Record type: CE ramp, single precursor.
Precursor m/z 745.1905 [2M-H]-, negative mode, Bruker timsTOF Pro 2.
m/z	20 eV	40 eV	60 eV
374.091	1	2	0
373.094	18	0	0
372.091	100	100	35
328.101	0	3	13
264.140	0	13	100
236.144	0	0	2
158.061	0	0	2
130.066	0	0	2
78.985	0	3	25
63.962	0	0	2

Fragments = 372.091 C19H18NO5S-, 328.101 C18H18NO3S-, 78.985 CH3O2S-
Formula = C19H19NO5S
Smiles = CS(=O)(=O)Cc1cccc(C(=O)N2Cc3ccccc3CC2C(=O)O)c1
